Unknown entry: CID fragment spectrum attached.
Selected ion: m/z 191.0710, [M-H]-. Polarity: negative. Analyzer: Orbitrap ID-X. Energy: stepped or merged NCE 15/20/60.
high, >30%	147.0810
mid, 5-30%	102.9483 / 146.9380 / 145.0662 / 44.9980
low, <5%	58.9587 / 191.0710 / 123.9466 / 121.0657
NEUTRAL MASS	192.0786
PRECURSOR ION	C11H11O3-
FRAGMENTS	147.0810 C10H11O-, 145.0662 C10H9O-, 44.9980 CHO2-
NEUTRAL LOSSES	CO2 (carbon dioxide) to 147.0810, CH2O2 (formic acid (or H2O + CO)) to 145.0662
FORMULA	C11H12O3
RDBE	6
GROUPS	carboxylic acid, benzene ring
SMILES	Cc1cc2c(cc1C)C(C(=O)O)CO2
NAME	5,6-dimethyl-2,3-dihydro-1-benzofuran-3-carboxylic acid
